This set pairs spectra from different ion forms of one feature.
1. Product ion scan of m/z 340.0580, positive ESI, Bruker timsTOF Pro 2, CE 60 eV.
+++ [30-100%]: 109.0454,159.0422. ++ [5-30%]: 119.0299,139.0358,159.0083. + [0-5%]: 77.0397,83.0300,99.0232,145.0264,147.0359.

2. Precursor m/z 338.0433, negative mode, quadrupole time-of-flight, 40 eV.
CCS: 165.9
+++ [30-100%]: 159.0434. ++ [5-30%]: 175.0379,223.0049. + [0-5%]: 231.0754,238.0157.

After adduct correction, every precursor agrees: 339.0507 from 340.0580 as [M+H]+; 339.0506 from 338.0433 as [M-H]-.
{"formula": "C11H12F3N3O4S", "fragments": "from the [M+H]+ precursor, 159.0422 C8H6F3+, 139.0358 C8H5F2+", "smiles": "Cc1cc(C(F)(F)F)ccc1S(=O)(=O)NC(C(N)=O)C(N)=O"}
